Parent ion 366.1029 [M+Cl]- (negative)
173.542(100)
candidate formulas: C17H18FN3O3 (+0.8 ppm), C12H21F4N3OS (-2.0 ppm), C12H22ClN7S (-3.3 ppm), C9H25N5O4S2 (-3.9 ppm), C16H23ClFNO3 (-4.7 ppm); 28 CHNOPSFCl formulas within 5 ppm
formula: C17H18FN3O3
instrument: Orbitrap ID-X
collision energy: NCE 15/20/60 merged
